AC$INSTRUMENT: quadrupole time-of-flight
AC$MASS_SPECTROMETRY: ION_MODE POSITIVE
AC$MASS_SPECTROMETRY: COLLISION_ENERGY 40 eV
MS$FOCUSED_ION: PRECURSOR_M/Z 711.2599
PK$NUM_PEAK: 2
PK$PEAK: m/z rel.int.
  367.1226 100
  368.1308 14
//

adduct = [2M+Na]+
formula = C16H19F3N2O3
